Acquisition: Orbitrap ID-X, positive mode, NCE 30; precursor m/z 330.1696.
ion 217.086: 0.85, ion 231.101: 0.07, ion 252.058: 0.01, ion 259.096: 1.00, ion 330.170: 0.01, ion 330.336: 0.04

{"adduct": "[M+H]+", "formula": "C19H23NO4", "precursor_ion": "C19H24NO4+", "fragments": "259.096 C15H15O4+, 231.101 C14H15O3+, 217.086 C13H13O3+", "smiles": "COc1ccc2c(C)c(CCC(=O)N3CCCC3)c(=O)oc2c1C", "name": "EiM17-00338"}
